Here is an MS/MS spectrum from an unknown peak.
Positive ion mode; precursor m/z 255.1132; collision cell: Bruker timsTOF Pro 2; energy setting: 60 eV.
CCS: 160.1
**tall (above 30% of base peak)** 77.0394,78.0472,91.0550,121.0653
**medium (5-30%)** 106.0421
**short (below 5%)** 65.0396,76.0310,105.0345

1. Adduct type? [M+H]+
2. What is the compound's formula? C15H14N2O2
3. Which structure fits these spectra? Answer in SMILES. n1(Cc2cccc(OC)c2)ccc(C)c(C#N)c1=O
